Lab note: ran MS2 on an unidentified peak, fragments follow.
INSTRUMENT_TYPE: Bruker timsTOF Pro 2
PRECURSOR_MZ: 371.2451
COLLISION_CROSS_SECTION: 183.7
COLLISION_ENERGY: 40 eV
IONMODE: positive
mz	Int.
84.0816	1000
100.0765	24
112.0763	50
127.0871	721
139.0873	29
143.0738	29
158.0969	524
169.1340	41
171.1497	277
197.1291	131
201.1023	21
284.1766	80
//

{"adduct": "[M+H]+", "formula": "C21H30N4O2", "smiles": "Cc1cccc2[nH]cc(CCNC(=O)N3CCCC3CN3CCOCC3)c12"}
